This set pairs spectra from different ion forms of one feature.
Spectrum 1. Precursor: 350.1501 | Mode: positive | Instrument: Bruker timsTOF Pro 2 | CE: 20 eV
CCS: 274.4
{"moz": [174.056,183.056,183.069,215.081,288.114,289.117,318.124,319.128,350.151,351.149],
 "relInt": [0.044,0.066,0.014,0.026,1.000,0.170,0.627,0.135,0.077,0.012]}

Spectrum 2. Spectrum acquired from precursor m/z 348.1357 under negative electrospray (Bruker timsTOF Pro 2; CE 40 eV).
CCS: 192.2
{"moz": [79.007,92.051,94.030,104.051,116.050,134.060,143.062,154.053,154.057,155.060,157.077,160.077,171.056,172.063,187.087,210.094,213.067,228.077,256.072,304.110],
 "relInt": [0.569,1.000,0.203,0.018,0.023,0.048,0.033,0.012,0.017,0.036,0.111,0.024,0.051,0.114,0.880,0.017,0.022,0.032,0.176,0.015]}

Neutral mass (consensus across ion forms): 349.1428 from 350.1501 as [M+H]+, 349.1430 from 348.1357 as [M-H]-
- Molecular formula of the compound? C20H19N3O3
- Assign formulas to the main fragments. from the [M-H]- precursor, 256.072 C13H10N3O3-, 187.087 C11H11N2O-, 172.063 C10H8N2O-, 94.030 C5H4NO-, 92.051 C6H6N-
- What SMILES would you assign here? COCc1c(C(=O)Nc2ccc3c(c2)COC3)cnn1-c1ccccc1
